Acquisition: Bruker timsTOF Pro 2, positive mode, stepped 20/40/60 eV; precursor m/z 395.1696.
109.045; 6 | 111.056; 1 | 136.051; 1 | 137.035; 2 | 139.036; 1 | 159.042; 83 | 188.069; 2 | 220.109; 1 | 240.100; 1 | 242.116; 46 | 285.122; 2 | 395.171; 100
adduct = [M+H]+
formula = C19H21F3N4O2
rdbe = 10
smiles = COc1ccc(C(=O)NC2CCN(Cc3cccc(C(F)(F)F)c3)CC2)nn1
